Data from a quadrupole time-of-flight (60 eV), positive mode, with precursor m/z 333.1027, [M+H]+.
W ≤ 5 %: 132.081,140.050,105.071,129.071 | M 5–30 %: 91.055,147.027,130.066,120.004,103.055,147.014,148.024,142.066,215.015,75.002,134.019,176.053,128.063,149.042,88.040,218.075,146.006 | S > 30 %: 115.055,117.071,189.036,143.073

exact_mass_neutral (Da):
332.0943
Elemental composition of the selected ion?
C15H17N4O3S+
What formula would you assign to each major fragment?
117.071 C9H9+, 115.055 C9H7+, 91.055 C7H7+
Formula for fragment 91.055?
C7H7+
Precursor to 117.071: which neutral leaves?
C6H8N4O3S
Chemical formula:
C15H16N4O3S
Note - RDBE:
10
functional_groups:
amide, methoxy, carbamate, benzene ring
Structure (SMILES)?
COC(=O)NCC(=O)Nc1nnc(C2(c3ccccc3)CC2)s1
